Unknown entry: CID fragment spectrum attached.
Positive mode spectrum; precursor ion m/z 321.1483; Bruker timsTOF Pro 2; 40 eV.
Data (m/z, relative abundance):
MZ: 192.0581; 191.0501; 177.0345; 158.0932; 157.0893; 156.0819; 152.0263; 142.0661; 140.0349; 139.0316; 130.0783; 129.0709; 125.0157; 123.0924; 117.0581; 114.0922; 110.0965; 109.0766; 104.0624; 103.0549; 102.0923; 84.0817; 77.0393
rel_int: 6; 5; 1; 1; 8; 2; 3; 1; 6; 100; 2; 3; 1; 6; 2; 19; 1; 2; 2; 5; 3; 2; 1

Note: [M+H]+ assumed; M = 321.1483 - 1.0073 = 320.1410 Da.
Formula: C16H21ClN4O, +2.0 ppm, RDBE 8 (one of 44 candidates at 10 ppm).
Assign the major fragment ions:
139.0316 C8H8Cl+, loss of C8H14N4O
114.0922 C6H12NO+, loss of C10H10ClN3
103.0549 C8H7+, loss of C8H15ClN4O
Each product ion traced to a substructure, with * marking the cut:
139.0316 *Cc1ccc(Cl)cc1C
114.0922 *CN1CCCC1CO
103.0549 *Cc1ccc(*)cc1C
Compound: [1-({1-[(4-chloro-2-methylphenyl)methyl]-1H-1,2,3-triazol-4-yl}methyl)pyrrolidin-2-yl]methanol. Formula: C16H21ClN4O. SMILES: Cc1cc(Cl)ccc1Cn1cc(CN2CCCC2CO)nn1.
